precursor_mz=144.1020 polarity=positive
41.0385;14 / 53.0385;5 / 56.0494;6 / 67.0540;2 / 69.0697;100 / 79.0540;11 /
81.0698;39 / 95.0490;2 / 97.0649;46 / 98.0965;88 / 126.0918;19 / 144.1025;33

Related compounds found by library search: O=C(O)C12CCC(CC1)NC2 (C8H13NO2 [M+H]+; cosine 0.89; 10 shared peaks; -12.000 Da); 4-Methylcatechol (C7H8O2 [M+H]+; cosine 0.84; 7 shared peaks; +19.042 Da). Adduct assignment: [M+H]+. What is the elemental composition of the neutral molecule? C7H13NO2. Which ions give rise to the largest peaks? 126.0918 C7H12NO+, 98.0965 C6H12N+, 97.0649 C6H9O+, 81.0698 C6H9+, 69.0697 C5H9+. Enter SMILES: NCC1(C(=O)O)CCCC1. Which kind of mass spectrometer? Orbitrap ID-X, MSn scans merged into one pseudo-MS2. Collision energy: NCE 15/20/30/40/60 merged.
